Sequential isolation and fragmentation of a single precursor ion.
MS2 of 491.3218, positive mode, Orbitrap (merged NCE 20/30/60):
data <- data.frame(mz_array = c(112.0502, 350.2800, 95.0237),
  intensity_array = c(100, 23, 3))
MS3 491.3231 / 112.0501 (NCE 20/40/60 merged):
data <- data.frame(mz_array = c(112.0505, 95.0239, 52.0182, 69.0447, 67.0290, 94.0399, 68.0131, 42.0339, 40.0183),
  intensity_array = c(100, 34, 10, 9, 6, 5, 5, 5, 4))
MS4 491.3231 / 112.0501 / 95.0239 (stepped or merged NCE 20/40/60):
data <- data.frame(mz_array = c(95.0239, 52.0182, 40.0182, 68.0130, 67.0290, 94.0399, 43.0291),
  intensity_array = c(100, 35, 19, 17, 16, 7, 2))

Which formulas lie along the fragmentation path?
C26H43N4O5+, minus C22H37NO4 gives C4H6N3O+, minus H3N gives C4H3N2O+
Q: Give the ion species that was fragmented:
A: [M+H]+
Q: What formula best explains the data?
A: C26H42N4O5
Q: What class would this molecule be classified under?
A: Pyrimidine 2-deoxyribonucleosides
Q: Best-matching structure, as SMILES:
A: CCCCCCCCCCCCCCCC(=O)Nc1ccn(C2OC(CO)C(O)C2C#N)c(=O)n1
Q: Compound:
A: Sapacitabine
